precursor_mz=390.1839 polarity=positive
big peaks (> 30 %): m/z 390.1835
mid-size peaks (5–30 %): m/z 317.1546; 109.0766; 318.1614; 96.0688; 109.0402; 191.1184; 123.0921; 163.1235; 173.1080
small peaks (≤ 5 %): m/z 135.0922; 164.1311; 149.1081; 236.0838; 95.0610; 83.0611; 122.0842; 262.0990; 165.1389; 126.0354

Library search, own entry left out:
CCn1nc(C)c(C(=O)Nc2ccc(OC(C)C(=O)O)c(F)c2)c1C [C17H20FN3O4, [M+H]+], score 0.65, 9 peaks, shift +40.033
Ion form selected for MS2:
[M+H]+
Formula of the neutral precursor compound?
C20H24FN3O4
Structure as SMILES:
CC(Oc1ccc(NC(=O)c2cn(C)nc2C2CCCCC2)cc1F)C(=O)O
Instrument:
Bruker timsTOF Pro 2
Energy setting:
stepped 20/40/60 eV
